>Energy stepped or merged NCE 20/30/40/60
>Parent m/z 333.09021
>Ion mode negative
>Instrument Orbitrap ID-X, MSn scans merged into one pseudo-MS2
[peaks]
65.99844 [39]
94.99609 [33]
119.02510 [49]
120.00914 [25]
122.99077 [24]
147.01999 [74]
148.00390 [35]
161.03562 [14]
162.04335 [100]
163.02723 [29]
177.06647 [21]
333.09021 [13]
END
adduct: [M-H]-
candidate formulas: C13H16F2N2O6 (-0.5 ppm), C9H13ClF2N10 (-1.9 ppm), C16H15FN2O5 (+3.0 ppm), C16H18N2O4S (-3.7 ppm), C14H12F2N6O2 (-4.5 ppm); 42 CHNOPSFCl formulas within 5 ppm
formula: C16H18N2O4S
precursor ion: C16H17N2O4S-
fragments: 177.06647 C9H9N2O2-; 122.99077 C6H3OS-; 94.99609 C5H3S-; 65.99844 C3NO-
smiles: COc1cc(OC)c(OC)cc1C=NNC(=O)Cc1cccs1
